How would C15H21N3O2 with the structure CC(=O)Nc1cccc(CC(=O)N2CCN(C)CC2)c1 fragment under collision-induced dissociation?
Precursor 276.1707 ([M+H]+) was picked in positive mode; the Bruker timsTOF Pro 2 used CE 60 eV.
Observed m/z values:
77.0393   22% = C6H5+
79.0547   20% = C6H7+
80.0502   2% = C5H6N+
99.0921   8% = C5H11N2+
101.1076   23% = C5H13N2+
106.0656   100% = C7H8N+
107.0494   3%
148.0756   10% = C9H10NO+
